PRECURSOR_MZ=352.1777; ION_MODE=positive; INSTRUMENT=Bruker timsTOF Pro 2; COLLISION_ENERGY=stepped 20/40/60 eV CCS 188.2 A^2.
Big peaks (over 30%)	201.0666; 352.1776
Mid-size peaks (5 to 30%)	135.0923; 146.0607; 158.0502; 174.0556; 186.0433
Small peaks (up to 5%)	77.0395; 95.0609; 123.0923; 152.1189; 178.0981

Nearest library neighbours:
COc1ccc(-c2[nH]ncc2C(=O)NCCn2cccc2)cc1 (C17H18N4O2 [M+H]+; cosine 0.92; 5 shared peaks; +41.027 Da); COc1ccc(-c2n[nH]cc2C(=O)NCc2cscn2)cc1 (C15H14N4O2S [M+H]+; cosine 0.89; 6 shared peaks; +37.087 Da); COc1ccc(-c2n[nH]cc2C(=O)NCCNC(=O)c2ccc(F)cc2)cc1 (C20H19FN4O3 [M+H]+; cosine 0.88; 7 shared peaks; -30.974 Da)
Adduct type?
[M+H]+
Molecular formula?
C19H21N5O2
Can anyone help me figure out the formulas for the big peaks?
201.0666 C11H9N2O2+; 158.0502 C9H6N2O+; 152.1189 C8H14N3+; 135.0923 C8H11N2+; 123.0923 C7H11N2+
Substructures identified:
amide; methoxy; benzene ring; pyrrolidine; pyrazole
Translate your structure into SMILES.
COc1ccc(-c2n[nH]cc2C(=O)N2CCC(c3cnn(C)c3)C2)cc1
Compound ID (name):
3-(4-methoxyphenyl)-4-[3-(1-methyl-1H-pyrazol-4-yl)pyrrolidine-1-carbonyl]-1H-pyrazole
